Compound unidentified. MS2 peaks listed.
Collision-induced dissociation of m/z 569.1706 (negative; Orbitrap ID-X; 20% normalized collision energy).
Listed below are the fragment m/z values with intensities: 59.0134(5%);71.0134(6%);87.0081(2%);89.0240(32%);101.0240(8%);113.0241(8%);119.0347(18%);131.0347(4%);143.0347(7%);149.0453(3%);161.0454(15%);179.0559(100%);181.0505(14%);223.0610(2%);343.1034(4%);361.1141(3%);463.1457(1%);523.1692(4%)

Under [M+HCOO]-, neutral M equals 569.1706 - 44.9982 = 524.1724 Da.
Only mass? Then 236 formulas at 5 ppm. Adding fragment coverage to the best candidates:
C18H32N6O8S2 +0.2 ppm, 98%
C27H21FN8O3 +0.6 ppm, 98%
C22H33FO11S -0.7 ppm, 98%
C18H24N10O9 -0.7 ppm, 98%
C21H32O15 -3.3 ppm, 98%
Coverage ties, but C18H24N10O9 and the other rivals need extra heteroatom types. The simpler C21H32O15 is right (-3.3 ppm; RDBE 6).
Diagnostic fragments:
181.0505 C9H9O4-, loss of C13H24O13
179.0559 C6H11O6-, loss of C16H22O11
161.0454 C6H9O5-, loss of C16H24O12
119.0347 C4H7O4-, loss of C18H26O13
113.0241 C5H5O3-, loss of C17H28O14; hexuronic-acid or hexose ring fragment
101.0240 C4H5O3-, loss of C18H28O14
89.0240 C3H5O3-, loss of C19H28O14
Our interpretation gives Melittoside (C21H32O15): OCC1=CC(O)C2(OC3OC(CO)C(O)C(O)C3O)C=COC(OC3OC(CO)C(O)C(O)C3O)C12
Chemotaxonomic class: Prenol lipids / Terpene glycosides
